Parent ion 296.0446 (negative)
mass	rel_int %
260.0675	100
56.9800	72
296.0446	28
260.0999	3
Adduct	[M+Cl]-
Formula	C10H13F2N3OS
Fragments	260.0675 C10H12F2N3OS-
Neutral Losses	ClH (hydrogen chloride) to 260.0675
Smiles	O=C(NCC1CCCC(F)(F)C1)c1cnns1
Instrument	Orbitrap ID-X
Collision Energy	NCE 15/20/60 merged
